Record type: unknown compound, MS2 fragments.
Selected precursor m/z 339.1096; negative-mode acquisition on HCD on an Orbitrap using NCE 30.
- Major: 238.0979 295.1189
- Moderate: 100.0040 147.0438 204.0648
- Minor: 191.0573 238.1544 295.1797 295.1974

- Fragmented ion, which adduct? [M-H]-
- What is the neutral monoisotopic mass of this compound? 340.1172
- Assign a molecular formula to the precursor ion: C17H15N4O4-
- Exercise: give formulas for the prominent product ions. 295.1189 C16H15N4O2-, 238.0979 C14H12N3O-, 204.0648 C9H8N4O2-, 147.0438 C7H5N3O-, 100.0040 C3H2NO3-
- Any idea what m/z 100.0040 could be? C3H2NO3-
- Can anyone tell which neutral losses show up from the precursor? CO2 (carbon dioxide) to 295.1189
- Neutral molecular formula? C17H16N4O4
- Rings/DBs: 12
- Which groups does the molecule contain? carboxylic acid; amide; benzene ring; pyridine
- In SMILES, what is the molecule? O=C(O)CNC(=O)c1c(=O)cc(CCc2ccccc2)n2[nH]cnc12
- Annotated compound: Enarodustat
